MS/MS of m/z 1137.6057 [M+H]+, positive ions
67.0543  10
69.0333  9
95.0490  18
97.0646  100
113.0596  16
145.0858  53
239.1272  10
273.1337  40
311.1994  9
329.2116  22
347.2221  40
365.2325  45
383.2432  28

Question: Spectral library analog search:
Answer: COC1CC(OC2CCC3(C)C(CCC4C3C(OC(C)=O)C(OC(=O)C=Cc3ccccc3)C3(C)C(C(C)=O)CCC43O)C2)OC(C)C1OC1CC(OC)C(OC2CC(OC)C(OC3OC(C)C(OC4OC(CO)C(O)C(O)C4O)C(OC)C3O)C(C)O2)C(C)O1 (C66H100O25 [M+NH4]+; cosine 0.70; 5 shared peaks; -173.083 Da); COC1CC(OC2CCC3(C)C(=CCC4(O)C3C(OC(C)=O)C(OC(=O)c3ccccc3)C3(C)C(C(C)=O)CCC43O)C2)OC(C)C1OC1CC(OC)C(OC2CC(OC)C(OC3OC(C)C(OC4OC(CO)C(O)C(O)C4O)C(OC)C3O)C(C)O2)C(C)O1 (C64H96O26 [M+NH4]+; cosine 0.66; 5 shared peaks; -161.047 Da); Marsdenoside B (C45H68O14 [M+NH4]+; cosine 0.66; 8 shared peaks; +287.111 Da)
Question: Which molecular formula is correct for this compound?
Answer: C55H92O24
Question: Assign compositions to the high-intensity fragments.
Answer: 383.2432 C21H35O6+, 365.2325 C21H33O5+, 347.2221 C21H31O4+, 329.2116 C21H29O3+, 239.1272 C13H19O4+, 69.0333 C4H5O+, 67.0543 C5H7+
Question: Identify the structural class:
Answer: Steroids and steroid derivatives / Steroidal glycosides
Question: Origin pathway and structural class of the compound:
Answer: Terpenoids / Steroids
Question: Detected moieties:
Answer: alcohol, methoxy, glycoside, steroid-type tetracycle
Question: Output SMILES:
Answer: O(C)C1CC(OC2C(C)OC(OC3CCC4(C)C(=CCC5(O)C4C(O)C(O)C4(C)C(C(C)O)CCC54O)C3)CC2OC)OC(C)C1OC1CC(OC)C(OC2OC(C)C(OC3OC(CO)C(O)C(O)C3O)C(OC)C2O)C(C)O1
Question: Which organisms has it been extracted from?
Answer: Hoya carnosa
Question: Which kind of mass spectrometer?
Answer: Orbitrap ID-X
Question: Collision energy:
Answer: merged NCE 15/20/60
